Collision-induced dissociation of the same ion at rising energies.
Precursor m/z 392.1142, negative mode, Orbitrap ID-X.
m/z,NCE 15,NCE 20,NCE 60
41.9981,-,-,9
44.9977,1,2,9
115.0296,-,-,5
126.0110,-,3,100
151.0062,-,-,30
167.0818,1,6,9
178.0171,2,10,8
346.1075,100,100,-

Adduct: [M+HCOO]-
Major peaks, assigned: 346.1075 C16H17ClN5O2-, 178.0171 C8H5ClN3-
Formula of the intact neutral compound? C16H18ClN5O2
Elucidated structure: NC(=O)C1(NC(=O)c2cnn(-c3ccc(Cl)cc3)n2)CCCCC1
